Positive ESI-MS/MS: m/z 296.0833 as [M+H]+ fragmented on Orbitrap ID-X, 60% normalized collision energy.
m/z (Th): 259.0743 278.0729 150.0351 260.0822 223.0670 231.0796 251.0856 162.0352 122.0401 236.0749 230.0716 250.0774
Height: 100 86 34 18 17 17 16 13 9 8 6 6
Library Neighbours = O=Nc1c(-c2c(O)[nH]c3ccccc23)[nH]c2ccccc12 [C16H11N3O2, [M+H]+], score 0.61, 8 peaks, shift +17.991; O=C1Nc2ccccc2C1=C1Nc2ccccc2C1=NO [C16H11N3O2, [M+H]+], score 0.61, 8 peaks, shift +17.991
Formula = C16H10FN3O2
Fragments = 278.0729 C16H9FN3O+; 260.0822 C16H10N3O+; 259.0743 C16H9N3O+; 251.0856 C15H10FN3+; 236.0749 C15H9FN2+; 231.0796 C15H9N3+; 150.0351 C8H5FNO+; 122.0401 C7H5FN+
Neutral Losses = H2O (water) to 278.0729
Groups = benzene ring; indole; aryl fluoride
Smiles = O=Nc1c(-c2c(O)[nH]c3ccc(F)cc23)[nH]c2ccccc12
Name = 5'-fluoroindirubinoxime
